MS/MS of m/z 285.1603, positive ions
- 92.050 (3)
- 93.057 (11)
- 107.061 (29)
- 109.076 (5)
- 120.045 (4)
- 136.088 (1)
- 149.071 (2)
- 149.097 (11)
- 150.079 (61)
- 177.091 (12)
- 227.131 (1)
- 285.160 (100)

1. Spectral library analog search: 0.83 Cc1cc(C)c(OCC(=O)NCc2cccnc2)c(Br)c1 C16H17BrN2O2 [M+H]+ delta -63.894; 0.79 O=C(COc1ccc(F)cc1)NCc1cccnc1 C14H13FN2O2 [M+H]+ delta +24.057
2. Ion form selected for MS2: [M+H]+
3. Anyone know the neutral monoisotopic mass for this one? 284.1525
4. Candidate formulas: C17H20N2O2 (+1.9 ppm), C14H21FN2O3 (-2.1 ppm), C12H21ClN6 (+4.9 ppm); 23 CHNOPSFCl formulas within 10 ppm
5. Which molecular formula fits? C17H20N2O2
6. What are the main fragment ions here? 177.091 C11H13O2+, 150.079 C8H10N2O+, 149.097 C10H13O+, 107.061 C6H7N2+, 93.057 C6H7N+
7. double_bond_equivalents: 9
8. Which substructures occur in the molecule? amide, benzene ring, pyridine
9. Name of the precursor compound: N-[(pyridin-3-yl)methyl]-2-(2,4,6-trimethylphenoxy)acetamide
10. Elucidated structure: Cc1cc(C)c(OCC(=O)NCc2cccnc2)c(C)c1
11. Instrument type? Bruker timsTOF Pro 2
12. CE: 20 eV
13. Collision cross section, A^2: 175.6
